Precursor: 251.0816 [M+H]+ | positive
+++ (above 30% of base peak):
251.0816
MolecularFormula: C15H10N2O2. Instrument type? Orbitrap ID-X. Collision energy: 20% (normalized).
